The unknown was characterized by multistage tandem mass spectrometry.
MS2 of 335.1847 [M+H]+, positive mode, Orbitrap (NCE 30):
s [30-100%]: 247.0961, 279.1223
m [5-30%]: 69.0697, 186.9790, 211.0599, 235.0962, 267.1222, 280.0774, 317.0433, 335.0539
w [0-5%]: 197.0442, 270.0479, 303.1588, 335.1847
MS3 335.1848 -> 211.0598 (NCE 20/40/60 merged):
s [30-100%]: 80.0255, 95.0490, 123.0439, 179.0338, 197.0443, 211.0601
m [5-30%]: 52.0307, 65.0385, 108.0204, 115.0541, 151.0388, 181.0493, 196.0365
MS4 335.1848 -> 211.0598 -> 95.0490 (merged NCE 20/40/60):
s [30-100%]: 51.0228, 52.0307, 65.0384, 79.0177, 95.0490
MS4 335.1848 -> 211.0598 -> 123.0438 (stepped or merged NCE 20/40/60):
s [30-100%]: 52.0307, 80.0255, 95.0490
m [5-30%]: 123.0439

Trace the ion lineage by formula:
C19H27O5+ -(C9H16)-> C10H11O5+
Composition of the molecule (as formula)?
C19H26O5
Inferred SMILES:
COC(=O)c1c2c(c(OC)c3c1CCC(C)(C)O3)OC(C)(C)CC2
Name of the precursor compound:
methyl 10-methoxy-2,2,8,8-tetramethyl-3,4,7,8-tetrahydro-2H,6H-pyrano[3,2-g]chromene-5-carboxylate
